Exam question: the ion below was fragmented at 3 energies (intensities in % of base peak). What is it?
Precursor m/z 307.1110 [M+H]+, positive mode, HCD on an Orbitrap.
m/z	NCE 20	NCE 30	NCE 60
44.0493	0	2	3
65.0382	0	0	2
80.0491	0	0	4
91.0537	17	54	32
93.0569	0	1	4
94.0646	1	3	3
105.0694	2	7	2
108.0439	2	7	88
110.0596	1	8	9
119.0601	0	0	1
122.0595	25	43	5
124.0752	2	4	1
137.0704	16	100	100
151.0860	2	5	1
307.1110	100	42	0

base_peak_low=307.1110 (C15H19N2O3S+); base_peak_high=137.0704 (C7H9N2O+)
FORMULA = C15H18N2O3S
SMILES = COc1ncccc1CN(C)S(=O)(=O)Cc1ccccc1
NAME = N-[(2-METHOXYPYRIDIN-3-YL)METHYL]-N-METHYL-1-PHENYLMETHANESULFONAMIDE
